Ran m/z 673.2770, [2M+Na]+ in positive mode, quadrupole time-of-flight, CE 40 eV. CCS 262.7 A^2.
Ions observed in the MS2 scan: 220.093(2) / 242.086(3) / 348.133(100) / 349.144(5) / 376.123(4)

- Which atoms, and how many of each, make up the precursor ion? C36H38N6NaO6+
- Which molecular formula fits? C18H19N3O3
- Rings/DBs: 11
- Tentative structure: O=C(Nc1ccc(N2CCOCC2)cn1)C1Cc2ccccc2O1
